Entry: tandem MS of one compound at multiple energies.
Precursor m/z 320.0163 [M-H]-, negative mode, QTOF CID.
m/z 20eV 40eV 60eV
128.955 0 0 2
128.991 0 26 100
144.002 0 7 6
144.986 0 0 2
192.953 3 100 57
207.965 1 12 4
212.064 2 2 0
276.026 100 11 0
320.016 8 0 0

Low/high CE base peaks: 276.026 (C11H12ClFNO2S-) / 128.991 (C6H3ClF-).
Fragments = 276.026 C11H12ClFNO2S-; 207.965 C6H4ClFNO2S-; 192.953 C6H3ClFO2S-; 128.991 C6H3ClF-
Formula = C12H13ClFNO4S
Smiles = CC1CN(S(=O)(=O)c2cc(F)cc(Cl)c2)CC1C(=O)O
